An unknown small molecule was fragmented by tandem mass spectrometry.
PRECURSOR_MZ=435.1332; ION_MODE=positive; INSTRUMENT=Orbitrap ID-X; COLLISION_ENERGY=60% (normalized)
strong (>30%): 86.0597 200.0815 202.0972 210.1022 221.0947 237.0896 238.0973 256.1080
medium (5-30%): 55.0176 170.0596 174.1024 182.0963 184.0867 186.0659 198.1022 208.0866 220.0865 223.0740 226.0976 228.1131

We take [M+H]+, so the intact neutral weighs 435.1332 - 1.0073 = 434.1259 Da.
Of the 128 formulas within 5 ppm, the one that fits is C19H22N4O6S (-0.2 ppm, RDBE 11).
What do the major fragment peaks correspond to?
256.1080 C14H14N3O2+, loss of C5H9NO4S
238.0973 C14H12N3O+, loss of C5H11NO5S
210.1022 C13H12N3+, loss of C6H11NO6S
202.0972 C11H12N3O+, loss of C8H11NO5S
200.0815 C11H10N3O+, loss of C8H13NO5S
174.1024 C10H12N3+, loss of C9H11NO6S
86.0597 C4H8NO+, loss of C15H15N3O5S
Annotated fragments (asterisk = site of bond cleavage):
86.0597 *N1CCOCC1
The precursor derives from 3-[4-METHOXY-3-(MORPHOLINE-4-SULFONYL)PHENYL]-2-METHYL-4H,5H,6H,7H,8H-PYRAZOLO[1,5-A][1,3]DIAZEPINE-5,8-DIONE (C19H22N4O6S), SMILES COc1ccc(-c2c(C)nn3c2NC(=O)CCC3=O)cc1S(=O)(=O)N1CCOCC1.
